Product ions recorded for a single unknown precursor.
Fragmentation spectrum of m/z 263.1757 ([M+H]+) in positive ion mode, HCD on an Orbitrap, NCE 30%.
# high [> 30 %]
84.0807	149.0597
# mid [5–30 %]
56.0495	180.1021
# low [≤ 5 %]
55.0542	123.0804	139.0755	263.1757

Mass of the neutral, [M+H]+ basis: 263.1757 - 1.0073 = 262.1684 Da
4 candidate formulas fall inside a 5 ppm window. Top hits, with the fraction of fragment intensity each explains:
C15H22N2O2 +1.1 ppm, 100%
C8H22N8S -1.5 ppm, 45%
C12H23FN2O3 -3.2 ppm, 36%
C10H23ClN6 +4.4 ppm, 89%
Checked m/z 123.0804 again - fits C8H11O+ under C15H22N2O2, nothing fits under C10H23ClN6.
The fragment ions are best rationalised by C15H22N2O2 (delta +1.1 ppm, RDBE 6).
Explained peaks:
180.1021 C10H14NO2+, loss of C5H9N
149.0597 C9H9O2+, loss of C6H14N2
84.0807 C5H10N+, loss of C10H13NO2; tetrahydropyridinium (piperidine type)
56.0495 C3H6N+, loss of C12H17NO2
55.0542 C4H7+, loss of C11H16N2O2
Result: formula C15H22N2O2, SMILES COc1cc(C(=O)N(C)C2CCNCC2)ccc1C
